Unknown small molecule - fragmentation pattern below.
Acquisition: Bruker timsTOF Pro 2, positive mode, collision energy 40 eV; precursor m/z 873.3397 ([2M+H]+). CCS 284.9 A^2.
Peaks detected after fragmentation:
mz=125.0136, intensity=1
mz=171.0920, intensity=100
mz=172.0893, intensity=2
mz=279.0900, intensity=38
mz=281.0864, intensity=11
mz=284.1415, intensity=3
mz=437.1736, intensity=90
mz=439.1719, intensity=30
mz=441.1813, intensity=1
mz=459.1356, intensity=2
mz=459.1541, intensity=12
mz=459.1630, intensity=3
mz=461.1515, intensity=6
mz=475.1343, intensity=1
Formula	C24H25ClN4O2
Rdbe	14
Groups	amide, lactam, benzene ring, pyrazole, aryl chloride
Smiles	CN(Cc1cnn(Cc2ccccc2)c1)C(=O)C1CC(=O)N(Cc2ccccc2Cl)C1
Name	N-[(1-benzyl-1H-pyrazol-4-yl)methyl]-1-[(2-chlorophenyl)methyl]-N-methyl-5-oxopyrrolidine-3-carboxamide
